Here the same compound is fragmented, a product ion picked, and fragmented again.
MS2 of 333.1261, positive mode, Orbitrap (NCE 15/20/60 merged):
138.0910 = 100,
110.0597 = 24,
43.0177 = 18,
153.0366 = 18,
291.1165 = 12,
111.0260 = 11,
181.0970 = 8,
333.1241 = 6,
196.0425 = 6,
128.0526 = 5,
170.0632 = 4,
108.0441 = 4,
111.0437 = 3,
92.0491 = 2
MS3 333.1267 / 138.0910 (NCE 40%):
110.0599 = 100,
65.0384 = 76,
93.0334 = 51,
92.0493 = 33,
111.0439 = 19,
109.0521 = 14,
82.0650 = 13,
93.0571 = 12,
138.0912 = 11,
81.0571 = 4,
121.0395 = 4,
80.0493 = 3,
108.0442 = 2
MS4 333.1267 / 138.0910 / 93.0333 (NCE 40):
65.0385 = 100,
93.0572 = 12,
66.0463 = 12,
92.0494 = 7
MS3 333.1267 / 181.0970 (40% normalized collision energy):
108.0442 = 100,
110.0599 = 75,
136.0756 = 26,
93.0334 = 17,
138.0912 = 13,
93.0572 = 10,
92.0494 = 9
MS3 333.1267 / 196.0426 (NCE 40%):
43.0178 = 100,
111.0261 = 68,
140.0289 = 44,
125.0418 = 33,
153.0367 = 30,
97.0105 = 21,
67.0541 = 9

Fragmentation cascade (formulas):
C17H21N2O3S+, minus C9H9NO2S gives C8H12NO+, minus C2H7N gives C6H5O+
C17H21N2O3S+, minus C8H8OS gives C9H13N2O2+
C17H21N2O3S+, minus C8H11NO gives C9H10NO2S+
adduct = [M+H]+
formula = C17H20N2O3S
smiles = CCOc1ccc(NC(=O)NCCc2ccc(C(C)=O)s2)cc1
